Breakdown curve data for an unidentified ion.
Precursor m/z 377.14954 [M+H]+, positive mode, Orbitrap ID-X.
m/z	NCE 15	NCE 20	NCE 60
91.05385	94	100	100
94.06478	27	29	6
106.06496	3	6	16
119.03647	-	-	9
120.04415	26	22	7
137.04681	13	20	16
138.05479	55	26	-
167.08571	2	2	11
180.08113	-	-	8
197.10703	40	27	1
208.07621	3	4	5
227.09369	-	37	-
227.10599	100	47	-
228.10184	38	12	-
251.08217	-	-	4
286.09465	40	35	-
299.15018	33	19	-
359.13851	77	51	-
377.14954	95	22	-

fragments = 359.13851 C22H19N2O3+, 286.09465 C15H14N2O4+, 228.10184 C14H14NO2+, 227.09369 C14H13NO2+, 197.10703 C13H13N2+, 167.08571 C13H11+, 138.05479 C7H8NO2+, 137.04681 C7H7NO2+
formula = C22H20N2O4
smiles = c1(OCc2ccccc2)c(C=NNc2ccccc2C(=O)O)cccc1OC
